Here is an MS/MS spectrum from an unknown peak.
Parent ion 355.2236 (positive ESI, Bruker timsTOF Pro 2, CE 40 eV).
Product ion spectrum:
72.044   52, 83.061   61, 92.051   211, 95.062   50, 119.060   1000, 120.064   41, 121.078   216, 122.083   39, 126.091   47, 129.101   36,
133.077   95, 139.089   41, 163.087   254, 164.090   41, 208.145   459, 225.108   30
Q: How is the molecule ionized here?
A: [M+H]+
Q: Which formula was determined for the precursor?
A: C19H27N6O+
Q: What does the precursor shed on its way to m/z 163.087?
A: C10H16N4
Q: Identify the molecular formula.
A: C19H26N6O
Q: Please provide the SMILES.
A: CCN1C(=O)CCC(CNCc2cc(C#N)n(C)c2)C1c1cnn(C)c1
